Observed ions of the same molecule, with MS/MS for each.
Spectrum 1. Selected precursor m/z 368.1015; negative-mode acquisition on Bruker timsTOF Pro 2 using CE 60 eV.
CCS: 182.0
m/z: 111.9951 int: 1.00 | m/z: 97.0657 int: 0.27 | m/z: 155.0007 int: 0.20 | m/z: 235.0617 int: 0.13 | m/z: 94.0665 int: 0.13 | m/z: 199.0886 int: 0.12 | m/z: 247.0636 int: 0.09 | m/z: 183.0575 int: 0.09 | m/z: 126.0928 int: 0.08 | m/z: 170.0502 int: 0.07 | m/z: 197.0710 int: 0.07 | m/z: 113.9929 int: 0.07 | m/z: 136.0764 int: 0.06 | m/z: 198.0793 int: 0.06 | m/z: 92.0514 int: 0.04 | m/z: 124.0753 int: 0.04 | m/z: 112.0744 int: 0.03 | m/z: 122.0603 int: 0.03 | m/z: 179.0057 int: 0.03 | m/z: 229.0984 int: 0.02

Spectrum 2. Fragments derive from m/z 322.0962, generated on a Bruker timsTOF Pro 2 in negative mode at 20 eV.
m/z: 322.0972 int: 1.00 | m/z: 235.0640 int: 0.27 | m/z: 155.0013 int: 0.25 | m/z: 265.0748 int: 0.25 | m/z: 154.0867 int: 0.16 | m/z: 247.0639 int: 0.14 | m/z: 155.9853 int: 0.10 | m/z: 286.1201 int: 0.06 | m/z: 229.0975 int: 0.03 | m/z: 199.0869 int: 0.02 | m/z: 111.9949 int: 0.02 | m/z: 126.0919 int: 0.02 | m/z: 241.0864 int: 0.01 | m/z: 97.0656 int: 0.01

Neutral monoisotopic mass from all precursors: 323.1033 from 368.1015 as [M+HCOO]-; 323.1035 from 322.0962 as [M-H]-.
- Which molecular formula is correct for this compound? C15H18ClN3O3
- MS2 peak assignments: from the [M+HCOO]- precursor, 247.0636 C13H12ClN2O-; 155.0007 C6H4ClN2O-; 111.9951 C5H3ClN-; 97.0657 C6H9O-; 94.0665 C6H8N-
- Give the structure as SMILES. C12COCCC1(C(=O)NC)CN(C(=O)c1cncc(Cl)c1)C2
